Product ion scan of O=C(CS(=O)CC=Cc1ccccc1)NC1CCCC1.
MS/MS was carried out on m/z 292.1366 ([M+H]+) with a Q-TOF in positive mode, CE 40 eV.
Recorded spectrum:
67.055 [6], 91.055 [34], 103.055 [15], 115.053 [49], 116.061 [25], 117.070 [100], 117.073 [14], 131.048 [24], 134.016 [6], 142.044 [77], 146.060 [10], 147.026 [27], 149.060 [10], 151.075 [14], 163.061 [15], 163.065 [14], 164.082 [11], 167.048 [6], 178.086 [17]
CCS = 246.1
